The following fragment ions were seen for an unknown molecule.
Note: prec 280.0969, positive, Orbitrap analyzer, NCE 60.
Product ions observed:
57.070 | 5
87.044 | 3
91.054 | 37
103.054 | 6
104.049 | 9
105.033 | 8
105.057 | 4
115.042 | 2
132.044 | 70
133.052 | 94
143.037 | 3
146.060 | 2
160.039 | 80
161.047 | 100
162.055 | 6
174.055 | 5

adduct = [M+H]+
neutral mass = 279.0895
precursor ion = C17H14NO3+
fragments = 161.047 C9H7NO2+; 160.039 C9H6NO2+; 133.052 C8H7NO+; 132.044 C8H6NO+; 91.054 C7H7+
diagnostic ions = 105.033 = benzoyl
formula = C17H13NO3
rdbe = 12
class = Organic oxygen compounds > Organooxygen compounds > Carbonyl compounds
groups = ketone, benzene ring, pyridine
smiles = C(=O)(COc1cccc2c(=O)[nH]ccc12)c1ccccc1
